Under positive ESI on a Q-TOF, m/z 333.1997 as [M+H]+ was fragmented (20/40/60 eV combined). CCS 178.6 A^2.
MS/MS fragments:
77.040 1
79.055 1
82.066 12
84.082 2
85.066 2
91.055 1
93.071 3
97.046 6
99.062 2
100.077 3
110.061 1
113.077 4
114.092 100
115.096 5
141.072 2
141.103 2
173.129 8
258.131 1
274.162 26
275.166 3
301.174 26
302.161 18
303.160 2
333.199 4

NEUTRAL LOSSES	CH5N (methylamine) to 302.161, CH4O (methanol) to 301.174
FORMULA	C16H26F2N2O3
SMILES	CNC(=O)C1(COC)CCCN1C(=O)CC1CCC(F)(F)CC1
